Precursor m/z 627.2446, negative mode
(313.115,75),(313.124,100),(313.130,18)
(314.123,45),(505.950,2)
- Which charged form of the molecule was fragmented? [2M-H]-
- Deduce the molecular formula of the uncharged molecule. C17H18N2O4
- MS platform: Bruker timsTOF Pro 2
- Collision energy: 20 eV
- CCS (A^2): 255.3
